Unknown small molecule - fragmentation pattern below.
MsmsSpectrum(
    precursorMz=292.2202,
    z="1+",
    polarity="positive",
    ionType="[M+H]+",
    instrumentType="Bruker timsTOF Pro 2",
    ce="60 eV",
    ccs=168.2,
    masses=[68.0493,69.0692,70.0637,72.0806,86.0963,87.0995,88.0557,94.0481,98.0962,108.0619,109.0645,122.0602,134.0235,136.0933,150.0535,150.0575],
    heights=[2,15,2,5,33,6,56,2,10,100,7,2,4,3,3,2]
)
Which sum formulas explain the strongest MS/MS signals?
108.0619 C4H8F2N+, 88.0557 C4H7FN+, 86.0963 C5H12N+
Which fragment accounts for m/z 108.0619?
C4H8F2N+
From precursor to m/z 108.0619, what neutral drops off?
C10H20N2O
State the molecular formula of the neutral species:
C14H27F2N3O
Please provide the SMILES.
CCC(C)C(N)C(=O)N1CCN(CC(F)F)C(CC)C1
